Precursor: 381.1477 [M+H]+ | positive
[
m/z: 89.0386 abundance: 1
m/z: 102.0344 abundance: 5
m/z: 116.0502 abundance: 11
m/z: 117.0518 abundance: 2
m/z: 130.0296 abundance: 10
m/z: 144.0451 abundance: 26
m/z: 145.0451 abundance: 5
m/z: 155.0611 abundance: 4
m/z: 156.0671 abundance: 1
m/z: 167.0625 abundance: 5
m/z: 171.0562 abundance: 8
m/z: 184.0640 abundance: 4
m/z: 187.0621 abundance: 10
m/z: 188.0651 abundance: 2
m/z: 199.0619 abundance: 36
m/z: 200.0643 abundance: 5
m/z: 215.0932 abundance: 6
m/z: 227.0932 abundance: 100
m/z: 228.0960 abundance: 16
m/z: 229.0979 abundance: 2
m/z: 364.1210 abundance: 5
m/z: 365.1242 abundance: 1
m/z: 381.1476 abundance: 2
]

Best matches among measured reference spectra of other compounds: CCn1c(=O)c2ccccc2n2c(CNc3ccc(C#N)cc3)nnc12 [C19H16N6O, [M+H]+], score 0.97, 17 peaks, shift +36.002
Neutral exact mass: 380.1397
Neutral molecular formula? C19H17FN6O2
Write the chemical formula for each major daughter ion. 364.1210 C19H15FN5O2+, 227.0932 C12H11N4O+, 215.0932 C11H11N4O+, 199.0619 C10H7N4O+, 167.0625 C8H8FN2O+
Which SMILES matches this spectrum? CCn1c(=O)c2ccccc2n2c(CNc3ccc(C(N)=O)c(F)c3)nnc12
Proposed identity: 4-[({4-ethyl-5-oxo-4H,5H-[1,2,4]triazolo[4,3-a]quinazolin-1-yl}methyl)amino]-2-fluorobenzamide
Instrument: Bruker timsTOF Pro 2
Collision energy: stepped 20/40/60 eV
Collision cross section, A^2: 193.7
